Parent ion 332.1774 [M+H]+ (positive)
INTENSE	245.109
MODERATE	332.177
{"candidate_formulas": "C19H26NO2P (0.0 ppm), C11H22FN9S (-0.5 ppm), C18H22FN3O2 (+1.6 ppm), C21H21N3O (+5.0 ppm); 34 CHNOPSFCl formulas within 10 ppm", "formula": "C18H22FN3O2", "neutral_losses": "C4H9NO (morpholine) to 245.109", "smiles": "N#Cc1cc(C(=O)N2CCCCC2CN2CCOCC2)ccc1F", "instrument": "Bruker timsTOF Pro 2", "collision_energy": "20 eV", "ccs": "181.8"}
